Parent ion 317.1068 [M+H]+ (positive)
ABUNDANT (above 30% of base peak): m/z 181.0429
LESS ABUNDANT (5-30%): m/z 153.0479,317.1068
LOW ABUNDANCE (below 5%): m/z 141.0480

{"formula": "C15H16N4O2S", "smiles": "Cc1cc(C)nc(SCC(=O)NN=Cc2cccc(O)c2)n1", "instrument": "Orbitrap ID-X", "collision_energy": "NCE 20%"}
